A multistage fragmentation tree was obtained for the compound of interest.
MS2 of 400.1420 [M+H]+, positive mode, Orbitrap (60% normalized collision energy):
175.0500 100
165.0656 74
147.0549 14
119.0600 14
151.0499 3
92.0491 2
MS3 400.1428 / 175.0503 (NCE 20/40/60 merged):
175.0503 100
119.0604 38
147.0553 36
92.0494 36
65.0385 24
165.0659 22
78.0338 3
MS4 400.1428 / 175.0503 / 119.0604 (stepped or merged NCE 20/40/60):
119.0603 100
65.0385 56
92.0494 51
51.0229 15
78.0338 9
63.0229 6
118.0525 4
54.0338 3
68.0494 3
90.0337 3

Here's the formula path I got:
C21H23ClN3O3+, minus C12H16ClNO gives C9H7N2O2+, minus C2O2 gives C7H7N2+
Neutral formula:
C21H22ClN3O3
Connectivity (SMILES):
Cn1c(=O)[nH]c2ccc(C(=O)NCC3(c4ccccc4Cl)CCOCC3)cc21
Title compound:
N-{[4-(2-chlorophenyl)oxan-4-yl]methyl}-3-methyl-2-oxo-2,3-dihydro-1H-1,3-benzodiazole-5-carboxamide
